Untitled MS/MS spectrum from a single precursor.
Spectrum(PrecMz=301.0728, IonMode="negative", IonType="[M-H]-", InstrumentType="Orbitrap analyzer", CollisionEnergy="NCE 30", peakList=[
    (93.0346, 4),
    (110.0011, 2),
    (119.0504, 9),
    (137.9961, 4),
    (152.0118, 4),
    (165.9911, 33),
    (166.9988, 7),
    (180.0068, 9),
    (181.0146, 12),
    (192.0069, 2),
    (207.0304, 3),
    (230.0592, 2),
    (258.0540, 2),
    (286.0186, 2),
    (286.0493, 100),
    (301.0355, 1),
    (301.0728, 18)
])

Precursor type [M-H]-; M(neutral) = 301.0728 + 1.0073 = 302.0801 Da.
My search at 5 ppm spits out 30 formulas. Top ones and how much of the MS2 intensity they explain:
C13H15FO7 -0.3 ppm, 97%
C11H17F3O4S +0.4 ppm, 90%
C8H16ClFN4O5 +2.5 ppm, 82%
C16H14O6 +3.4 ppm, 99%
C14H16F2O3S +4.2 ppm, 99%
Equal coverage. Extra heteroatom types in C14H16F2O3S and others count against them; C16H14O6 stands (+3.4 ppm, RDBE 10).
Product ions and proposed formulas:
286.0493 C15H10O6-, loss of a methyl radical (CH3)
181.0146 C8H5O5-, loss of C8H8O
180.0068 C8H4O5-, loss of C8H9O
165.9911 C7H2O5-, loss of C9H11O
119.0504 C8H7O-, loss of C8H6O5
Substructure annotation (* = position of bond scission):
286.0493 *Oc1c(O)cc2c(c1O)C(=O)CC(c1ccc(O)cc1)O2
181.0146 *Oc1cc(O)c(OC)c(O)c1C(*)=O
180.0068 *Oc1cc(O)c(OC)c(O)c1C(*)=O
119.0504 *CC(*)c1ccc(O)cc1
Biosynthetic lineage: Shikimates and Phenylpropanoids; Flavonoids
Pretty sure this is 6-Methoxynaringenin, C16H14O6, SMILES COc1c(O)cc2c(c1O)C(=O)CC(c1ccc(O)cc1)O2.
Exact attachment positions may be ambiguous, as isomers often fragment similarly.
